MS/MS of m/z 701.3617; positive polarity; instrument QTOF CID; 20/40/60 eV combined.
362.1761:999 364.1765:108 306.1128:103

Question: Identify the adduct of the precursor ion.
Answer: [2M+Na]+
Question: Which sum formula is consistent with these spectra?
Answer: C18H29NO3S
Question: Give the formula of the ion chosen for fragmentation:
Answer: C36H58N2NaO6S2+
Question: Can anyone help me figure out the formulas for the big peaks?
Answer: 362.1761 C18H29NNaO3S+
